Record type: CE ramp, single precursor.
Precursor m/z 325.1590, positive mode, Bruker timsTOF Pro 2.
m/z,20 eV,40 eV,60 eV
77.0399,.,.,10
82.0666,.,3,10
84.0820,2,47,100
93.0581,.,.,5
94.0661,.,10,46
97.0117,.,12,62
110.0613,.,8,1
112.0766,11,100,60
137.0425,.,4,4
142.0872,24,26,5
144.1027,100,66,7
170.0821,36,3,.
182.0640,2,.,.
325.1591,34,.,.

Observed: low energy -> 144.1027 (C7H14NO2+) base peak; high energy -> 84.0820 (C5H10N+) base peak.
{"adduct": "[M+H]+", "formula": "C16H24N2O3S", "smiles": "C(NC(=O)N1CCC(C(=O)OC)CC1)C(C)Cc1cccs1"}
